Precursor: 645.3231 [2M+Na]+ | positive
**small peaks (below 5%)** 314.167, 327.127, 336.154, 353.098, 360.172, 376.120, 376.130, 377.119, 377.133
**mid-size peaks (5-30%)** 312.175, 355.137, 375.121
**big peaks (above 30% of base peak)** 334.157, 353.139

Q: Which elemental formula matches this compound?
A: C15H25N3O2S
Q: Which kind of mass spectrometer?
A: Bruker timsTOF Pro 2
Q: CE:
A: 20 eV
Q: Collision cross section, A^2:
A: 241.9
